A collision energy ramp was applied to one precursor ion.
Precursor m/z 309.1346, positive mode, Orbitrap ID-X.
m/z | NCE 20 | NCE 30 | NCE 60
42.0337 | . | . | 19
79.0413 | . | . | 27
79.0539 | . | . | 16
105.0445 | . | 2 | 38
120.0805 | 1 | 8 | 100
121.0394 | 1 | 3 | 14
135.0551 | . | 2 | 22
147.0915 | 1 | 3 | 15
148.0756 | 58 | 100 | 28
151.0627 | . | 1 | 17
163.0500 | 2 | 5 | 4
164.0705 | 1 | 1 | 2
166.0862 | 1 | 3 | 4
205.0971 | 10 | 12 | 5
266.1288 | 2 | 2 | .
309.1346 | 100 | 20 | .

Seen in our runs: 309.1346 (C17H17N4O2+) tops the low-energy scan, 120.0805 (C8H10N+) tops the high-energy scan.
adduct: [M+H]+
fragments: 148.0756 C9H10NO+; 147.0915 C9H11N2+; 120.0805 C8H10N+; 79.0539 C6H7+; 79.0413 C5H5N+; 42.0337 C2H4N+
formula: C17H16N4O2
smiles: CN(C)c1cccc(C(=O)Nc2cc(-c3cccnc3)no2)c1
name: 3-(DIMETHYLAMINO)-N-[3-(PYRIDIN-3-YL)-1,2-OXAZOL-5-YL]BENZAMIDE
